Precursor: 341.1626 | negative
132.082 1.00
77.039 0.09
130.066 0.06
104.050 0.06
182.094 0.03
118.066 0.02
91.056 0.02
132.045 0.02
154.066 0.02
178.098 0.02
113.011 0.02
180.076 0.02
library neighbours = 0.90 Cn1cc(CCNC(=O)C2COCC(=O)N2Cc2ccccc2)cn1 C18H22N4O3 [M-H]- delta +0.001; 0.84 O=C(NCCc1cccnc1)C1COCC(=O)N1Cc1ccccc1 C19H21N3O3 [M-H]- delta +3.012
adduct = [M-H]-
candidate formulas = C13H25F3N4OS (-0.7 ppm), C18H22N4O3 (+2.0 ppm), C10H27ClN8OS (-5.3 ppm), C11H27FN6OS2 (+7.9 ppm), C11H27N4O6P (+8.9 ppm); 48 CHNOPSFCl formulas within 10 ppm
formula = C18H22N4O3
fragments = 132.082 C9H10N-; 130.066 C9H8N-; 104.050 C7H6N-; 77.039 C6H5-
groups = amide, lactam, benzene ring, morpholine, pyrazole
smiles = O=C(NCCCn1cccn1)C1COCC(=O)N1Cc1ccccc1
name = 4-benzyl-5-oxo-N-[3-(1H-pyrazol-1-yl)propyl]morpholine-3-carboxamide
instrument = Bruker timsTOF Pro 2
collision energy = 40 eV
ccs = 183.6
